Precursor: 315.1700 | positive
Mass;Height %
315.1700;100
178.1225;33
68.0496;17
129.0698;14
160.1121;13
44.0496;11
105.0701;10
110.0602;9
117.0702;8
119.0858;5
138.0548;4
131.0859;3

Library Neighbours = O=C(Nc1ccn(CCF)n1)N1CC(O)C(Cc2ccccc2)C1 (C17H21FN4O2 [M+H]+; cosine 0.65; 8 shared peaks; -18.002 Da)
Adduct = [M+H]+
Candidate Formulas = C8H20F2N8O3 (+0.3 ppm), C18H22N2O3 (-1.0 ppm), C10H26N4O5S (+1.1 ppm), C10H24ClFN6O2 (-1.9 ppm), C18H25ClF2 (+4.6 ppm); 18 CHNOPSFCl formulas within 5 ppm
Formula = C18H22N2O3
Precursor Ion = C18H23N2O3+
Smiles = Cc1noc(C)c1CC(=O)N(C)CC1Cc2ccccc2CO1
Instrument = Orbitrap ID-X
Collision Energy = NCE 15/20/60 merged
